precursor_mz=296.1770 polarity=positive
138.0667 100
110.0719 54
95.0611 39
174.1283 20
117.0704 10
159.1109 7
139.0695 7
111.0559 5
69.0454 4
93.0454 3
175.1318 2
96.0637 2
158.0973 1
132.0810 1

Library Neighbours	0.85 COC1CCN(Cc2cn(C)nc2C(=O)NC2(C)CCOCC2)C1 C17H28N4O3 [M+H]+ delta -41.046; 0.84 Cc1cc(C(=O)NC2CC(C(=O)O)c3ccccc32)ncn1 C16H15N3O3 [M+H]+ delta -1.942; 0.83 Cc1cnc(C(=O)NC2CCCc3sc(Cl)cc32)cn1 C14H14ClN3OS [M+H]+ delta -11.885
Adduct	[M+H]+
Formula	C18H21N3O
Fragments	174.1283 C12H16N+; 138.0667 C6H8N3O+; 117.0704 C9H9+; 110.0719 C5H8N3+; 95.0611 C5H7N2+; 93.0454 C5H5N2+
Smiles	Cc1nccc(C(=O)NC2CCc3ccc(C(C)C)cc32)n1
Instrument	Bruker timsTOF Pro 2
Collision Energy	40 eV
